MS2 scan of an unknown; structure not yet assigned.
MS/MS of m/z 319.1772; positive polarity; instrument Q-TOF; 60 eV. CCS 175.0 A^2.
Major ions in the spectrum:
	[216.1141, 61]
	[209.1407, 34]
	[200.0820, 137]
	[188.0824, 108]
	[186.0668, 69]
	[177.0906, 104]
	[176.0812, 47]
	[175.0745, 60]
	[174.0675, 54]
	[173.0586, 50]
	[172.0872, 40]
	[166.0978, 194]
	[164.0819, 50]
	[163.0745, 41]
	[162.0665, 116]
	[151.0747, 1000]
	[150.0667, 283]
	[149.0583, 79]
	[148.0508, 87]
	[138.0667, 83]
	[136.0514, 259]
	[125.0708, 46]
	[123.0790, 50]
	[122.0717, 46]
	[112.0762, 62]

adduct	[M+H]+
neutral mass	318.1692
fragments	200.0820 C11H10N3O+; 188.0824 C10H10N3O+; 166.0978 C8H12N3O+; 162.0665 C8H8N3O+; 150.0667 C7H8N3O+; 148.0508 C7H6N3O+; 138.0667 C6H8N3O+; 136.0514 C6H6N3O+
formula	C16H22N4O3
rdbe	8
groups	amide; methoxy; aniline nitrogen; pyridine; piperazine
smiles	C1CN(C(C)=O)CCN1c1nc(OC)ccc1NC(=O)C1CC1
